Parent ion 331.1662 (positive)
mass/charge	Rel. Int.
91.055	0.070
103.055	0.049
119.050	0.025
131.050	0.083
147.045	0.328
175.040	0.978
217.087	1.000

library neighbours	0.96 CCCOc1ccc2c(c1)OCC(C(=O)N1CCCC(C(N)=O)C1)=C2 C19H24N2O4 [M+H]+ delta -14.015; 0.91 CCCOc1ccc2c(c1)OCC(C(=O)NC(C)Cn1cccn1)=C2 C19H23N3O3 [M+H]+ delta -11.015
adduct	[M+H]+
formula	C18H22N2O4
smiles	CCCOc1ccc2c(c1)OCC(C(=O)N1CCC(C(N)=O)C1)=C2
instrument	Bruker timsTOF Pro 2
collision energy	stepped 20/40/60 eV
ccs	184.7
